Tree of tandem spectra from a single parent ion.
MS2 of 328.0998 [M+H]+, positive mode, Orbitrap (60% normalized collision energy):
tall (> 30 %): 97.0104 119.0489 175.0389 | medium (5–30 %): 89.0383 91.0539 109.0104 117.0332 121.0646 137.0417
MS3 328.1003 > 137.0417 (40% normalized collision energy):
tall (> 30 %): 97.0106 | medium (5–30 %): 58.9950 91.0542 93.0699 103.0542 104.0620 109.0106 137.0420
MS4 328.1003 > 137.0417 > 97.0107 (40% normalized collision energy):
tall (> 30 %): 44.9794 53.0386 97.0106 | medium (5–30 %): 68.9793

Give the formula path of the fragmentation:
C18H18NO3S+ -(C10H9NO3)-> C8H9S+ -(C3H4)-> C5H5S+
What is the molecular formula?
C18H17NO3S
SMILES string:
c1ccc2cc(C(=O)NCC3(c4ccsc4)CC3)oc2c1OC
